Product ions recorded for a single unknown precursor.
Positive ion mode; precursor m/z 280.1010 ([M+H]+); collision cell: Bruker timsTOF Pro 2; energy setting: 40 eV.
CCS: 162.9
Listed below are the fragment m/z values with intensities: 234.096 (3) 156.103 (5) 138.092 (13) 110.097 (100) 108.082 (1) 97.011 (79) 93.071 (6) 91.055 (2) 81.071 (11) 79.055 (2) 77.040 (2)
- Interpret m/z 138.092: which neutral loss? C6H6O2S
- Molecular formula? C14H17NO3S
- Sum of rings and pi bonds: 7
- Structure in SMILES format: O=C(Cc1ccsc1)N1CC2CCCC2(C(=O)O)C1
- Which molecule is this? rac-(3aR,6aR)-2-[2-(thiophen-3-yl)acetyl]-octahydrocyclopenta[c]pyrrole-3a-carboxylic acid
